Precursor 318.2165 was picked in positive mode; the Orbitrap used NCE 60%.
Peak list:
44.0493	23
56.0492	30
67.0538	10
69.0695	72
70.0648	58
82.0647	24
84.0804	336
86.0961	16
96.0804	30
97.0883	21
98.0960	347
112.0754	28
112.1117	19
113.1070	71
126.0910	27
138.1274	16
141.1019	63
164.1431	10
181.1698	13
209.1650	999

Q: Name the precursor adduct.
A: [M+H]+
Q: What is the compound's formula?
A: C18H27N3O2
Q: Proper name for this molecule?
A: 3-(4-{[(3-methylpyridin-2-yl)oxy]methyl}piperidin-1-yl)azepan-2-one
Q: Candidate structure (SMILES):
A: Cc1cccnc1OCC1CCN(C2CCCCNC2=O)CC1
